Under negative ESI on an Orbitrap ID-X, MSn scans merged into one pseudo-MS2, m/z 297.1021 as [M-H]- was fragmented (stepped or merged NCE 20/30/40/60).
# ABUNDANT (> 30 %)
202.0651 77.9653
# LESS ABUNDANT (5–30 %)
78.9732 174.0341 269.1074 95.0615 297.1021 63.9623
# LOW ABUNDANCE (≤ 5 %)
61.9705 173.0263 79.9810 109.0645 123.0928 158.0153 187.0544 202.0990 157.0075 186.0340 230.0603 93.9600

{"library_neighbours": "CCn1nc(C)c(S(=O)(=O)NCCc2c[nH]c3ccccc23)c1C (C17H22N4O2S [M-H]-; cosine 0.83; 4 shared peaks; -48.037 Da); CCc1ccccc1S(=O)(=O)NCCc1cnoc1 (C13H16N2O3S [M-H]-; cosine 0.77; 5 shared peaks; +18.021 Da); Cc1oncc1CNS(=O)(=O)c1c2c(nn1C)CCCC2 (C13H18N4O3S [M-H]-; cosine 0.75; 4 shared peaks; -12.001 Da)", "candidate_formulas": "C9H16F2N4O5 (+1.7 ppm), C12H18N4O3S (-2.0 ppm), C13H24Cl2O3 (-2.9 ppm), C12H15F5N2O (-3.6 ppm), C12H21ClF2N2S (+3.9 ppm); 17 CHNOPSFCl formulas within 5 ppm", "formula": "C12H18N4O3S", "smiles": "CCn1nc(C)c(S(=O)(=O)NCCc2cnoc2)c1C"}
